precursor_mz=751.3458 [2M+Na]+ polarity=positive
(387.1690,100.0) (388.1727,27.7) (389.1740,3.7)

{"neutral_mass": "364.1787", "formula": "C22H24N2O3", "instrument": "Bruker timsTOF Pro 2", "collision_energy": "20 eV", "ccs": "263.7"}
